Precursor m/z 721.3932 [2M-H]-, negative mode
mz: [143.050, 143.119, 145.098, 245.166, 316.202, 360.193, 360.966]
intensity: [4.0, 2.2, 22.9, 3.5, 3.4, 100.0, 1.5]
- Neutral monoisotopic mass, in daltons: 361.2002
- Deduce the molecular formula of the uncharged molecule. C19H27N3O4
- MS2 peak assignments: 360.193 C19H26N3O4-, 316.202 C18H26N3O2-, 245.166 C15H21N2O-, 145.098 C6H13N2O2-, 143.050 C10H7O-
- Translate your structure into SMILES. CC(=O)N1CCc2ccccc2C1CC(=O)N(CCN(C)C)CC(=O)O
- Instrument: Bruker timsTOF Pro 2
- Collision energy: stepped 20/40/60 eV
- Collision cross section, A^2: 266.2
